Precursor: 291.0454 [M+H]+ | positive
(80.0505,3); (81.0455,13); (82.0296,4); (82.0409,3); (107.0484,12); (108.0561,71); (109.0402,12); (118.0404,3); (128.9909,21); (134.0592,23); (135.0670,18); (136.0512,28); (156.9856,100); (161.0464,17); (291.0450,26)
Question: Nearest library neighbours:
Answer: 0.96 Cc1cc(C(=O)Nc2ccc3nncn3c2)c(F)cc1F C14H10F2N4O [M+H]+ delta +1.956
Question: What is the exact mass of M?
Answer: 290.0371
Question: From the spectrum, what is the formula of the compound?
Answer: C13H8ClFN4O
Question: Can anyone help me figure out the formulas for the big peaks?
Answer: 161.0464 C7H5N4O+, 156.9856 C7H3ClFO+, 135.0670 C6H7N4+, 128.9909 C6H3ClF+, 118.0404 C6H4N3+
Question: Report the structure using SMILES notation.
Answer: O=C(Nc1ccc2nncn2c1)c1ccc(F)c(Cl)c1
Question: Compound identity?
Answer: 3-chloro-4-fluoro-N-{[1,2,4]triazolo[4,3-a]pyridin-6-yl}benzamide
Question: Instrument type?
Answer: Bruker timsTOF Pro 2
Question: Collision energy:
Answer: 40 eV
Question: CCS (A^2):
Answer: 168.3
